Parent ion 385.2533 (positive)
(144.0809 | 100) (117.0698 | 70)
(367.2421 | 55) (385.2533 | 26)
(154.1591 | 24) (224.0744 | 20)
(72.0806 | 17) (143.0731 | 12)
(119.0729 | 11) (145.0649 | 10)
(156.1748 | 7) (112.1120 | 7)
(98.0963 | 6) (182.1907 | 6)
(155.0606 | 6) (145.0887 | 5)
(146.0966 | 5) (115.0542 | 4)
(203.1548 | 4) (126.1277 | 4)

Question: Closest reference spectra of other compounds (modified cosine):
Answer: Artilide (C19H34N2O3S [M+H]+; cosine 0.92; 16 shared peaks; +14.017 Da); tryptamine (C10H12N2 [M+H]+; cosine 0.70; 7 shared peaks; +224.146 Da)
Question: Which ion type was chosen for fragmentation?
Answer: [M+H]+
Question: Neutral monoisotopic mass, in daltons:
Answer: 384.2447
Question: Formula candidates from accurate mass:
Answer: C18H30F2N6O (+2.9 ppm), C20H36N2O3S (+3.5 ppm), C12H33ClN10O2 (-4.2 ppm), C19H38ClFO4 (+4.6 ppm); 21 CHNOPSFCl formulas within 5 ppm
Question: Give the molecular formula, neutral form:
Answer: C20H36N2O3S
Question: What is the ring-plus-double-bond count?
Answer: 4
Question: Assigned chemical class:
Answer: Benzene and substituted derivatives / Phenylbutylamines
Question: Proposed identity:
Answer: Ibutilide
Question: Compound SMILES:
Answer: CCCCCCCN(CC)CCCC(O)c1ccc(NS(C)(=O)=O)cc1
Question: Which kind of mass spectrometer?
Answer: Orbitrap ID-X
Question: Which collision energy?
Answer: merged NCE 20/30/60
